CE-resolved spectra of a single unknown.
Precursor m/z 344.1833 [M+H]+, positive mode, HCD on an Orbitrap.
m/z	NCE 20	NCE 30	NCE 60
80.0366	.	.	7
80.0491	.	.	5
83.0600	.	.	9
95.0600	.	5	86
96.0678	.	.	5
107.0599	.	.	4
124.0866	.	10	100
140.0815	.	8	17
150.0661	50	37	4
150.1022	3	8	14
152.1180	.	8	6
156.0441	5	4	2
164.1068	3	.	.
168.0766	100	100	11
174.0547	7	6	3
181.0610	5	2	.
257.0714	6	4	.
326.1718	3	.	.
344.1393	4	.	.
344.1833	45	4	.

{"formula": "C16H21N7O2", "smiles": "Cc1cc(N2CCC(NC(=O)c3cnc(N(C)C)cn3)C2=O)n(C)n1", "name": "N-[1-(1,3-dimethyl-1H-pyrazol-5-yl)-2-oxopyrrolidin-3-yl]-5-(dimethylamino)pyrazine-2-carboxamide"}
